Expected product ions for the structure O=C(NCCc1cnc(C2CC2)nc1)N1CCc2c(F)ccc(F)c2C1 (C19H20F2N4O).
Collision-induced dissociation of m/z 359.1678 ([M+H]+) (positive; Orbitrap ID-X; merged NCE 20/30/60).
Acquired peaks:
+ (0-5%):
137.0707
++ (5-30%):
142.1225; 153.0508 [C9H7F2+]
+++ (30-100%):
134.0836 [C8H10N2+]; 147.0915 [C9H11N2+]; 170.0775 [C9H10F2N+]; 190.0973 [C10H12N3O+]; 359.1671 [C19H21F2N4O+]
